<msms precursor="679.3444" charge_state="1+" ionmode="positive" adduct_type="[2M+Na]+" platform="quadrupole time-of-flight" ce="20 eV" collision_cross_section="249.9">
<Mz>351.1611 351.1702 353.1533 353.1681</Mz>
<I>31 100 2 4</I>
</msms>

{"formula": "C19H24N2O3"}
